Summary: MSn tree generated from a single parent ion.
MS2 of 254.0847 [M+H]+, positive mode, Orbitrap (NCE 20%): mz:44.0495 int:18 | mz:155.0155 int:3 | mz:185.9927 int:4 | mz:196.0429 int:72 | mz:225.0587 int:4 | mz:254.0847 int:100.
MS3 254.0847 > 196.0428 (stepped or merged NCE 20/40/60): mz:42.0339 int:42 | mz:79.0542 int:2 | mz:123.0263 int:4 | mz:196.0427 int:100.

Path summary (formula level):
C12H16NO3S+ -(C3H6O)-> C9H10NO2S+
1. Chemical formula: C12H15NO3S
2. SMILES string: O=C(O)c1cc2c(s1)CCOC21CCNCC1
